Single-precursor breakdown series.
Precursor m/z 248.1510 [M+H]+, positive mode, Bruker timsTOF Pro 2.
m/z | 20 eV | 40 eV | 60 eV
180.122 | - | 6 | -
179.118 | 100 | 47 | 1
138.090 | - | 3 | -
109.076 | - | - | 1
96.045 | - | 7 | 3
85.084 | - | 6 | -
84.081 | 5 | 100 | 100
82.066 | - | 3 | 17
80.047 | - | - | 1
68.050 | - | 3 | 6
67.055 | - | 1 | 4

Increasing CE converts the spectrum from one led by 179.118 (C10H15N2O+) to one led by 84.081 (C5H10N+).
fragments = 179.118 C10H15N2O+; 84.081 C5H10N+; 82.066 C5H8N+
formula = C12H17N5O
smiles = N#CCCCC(=O)N1CCCC1Cn1ccnn1
name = 5-oxo-5-[(2S)-2-[(1H-1,2,3-triazol-1-yl)methyl]pyrrolidin-1-yl]pentanenitrile
